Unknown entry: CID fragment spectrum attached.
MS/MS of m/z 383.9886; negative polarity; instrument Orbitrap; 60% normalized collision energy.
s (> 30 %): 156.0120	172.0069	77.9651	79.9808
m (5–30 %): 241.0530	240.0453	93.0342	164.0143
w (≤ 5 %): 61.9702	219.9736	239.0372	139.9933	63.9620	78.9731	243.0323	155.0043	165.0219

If [M-H]- is correct, the neutral compound is 383.9886 + 1.0073 = 384.9959 Da.
Elemental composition C14H12ClN3O4S2 (+0.3 ppm, RDBE 10), picked from 85 formulas within 5 ppm.
MS2 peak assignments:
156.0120 C6H6NO2S-, loss of C8H5ClN2O2S
79.9808 H2NO2S-, loss of C14H9ClN2O2S
77.9651 NO2S-, loss of C14H11ClN2O2S
61.9702 NOS-, loss of C14H11ClN2O3S
Portions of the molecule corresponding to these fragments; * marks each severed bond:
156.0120 *c1ccc(S(N)(=O)=O)cc1
79.9808 *S(N)(=O)=O
77.9651 *S(N)(=O)=O
Compound: Indisulam. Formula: C14H12ClN3O4S2. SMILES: O=S(N)(=O)c1ccc(S(=O)(=O)Nc2cccc3c(Cl)c[nH]c23)cc1.
